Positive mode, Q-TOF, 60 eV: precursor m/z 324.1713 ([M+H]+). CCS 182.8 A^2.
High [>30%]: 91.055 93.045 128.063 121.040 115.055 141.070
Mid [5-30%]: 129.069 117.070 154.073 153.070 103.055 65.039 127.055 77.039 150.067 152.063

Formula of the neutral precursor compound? C19H21N3O2. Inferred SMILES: Cc1ccc(C(=O)N2CC(c3ccccc3)C3COCCC32)nn1.
